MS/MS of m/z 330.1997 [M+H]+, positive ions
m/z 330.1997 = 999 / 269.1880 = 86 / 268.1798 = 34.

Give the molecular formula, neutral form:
C19H27N3S
Precursor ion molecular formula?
C19H28N3S+
Elucidated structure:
CCSC1=NC2(CCNCC2)N=C1c1ccc(C(C)(C)C)cc1
Instrument:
Orbitrap ID-X
Which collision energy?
NCE 20%
